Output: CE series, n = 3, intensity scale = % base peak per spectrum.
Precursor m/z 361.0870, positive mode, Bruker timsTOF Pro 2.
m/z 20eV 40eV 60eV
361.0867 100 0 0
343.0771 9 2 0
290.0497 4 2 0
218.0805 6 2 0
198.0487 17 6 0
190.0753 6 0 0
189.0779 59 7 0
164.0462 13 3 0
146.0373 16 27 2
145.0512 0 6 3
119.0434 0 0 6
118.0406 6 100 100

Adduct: [M+H]+
Fragments: 198.0487 C10H10ClFN+
Formula: C17H14ClFN4O2
Smiles: O=C(c1ccc2nc[nH]c2n1)N1CCOC(c2ccc(F)cc2Cl)C1
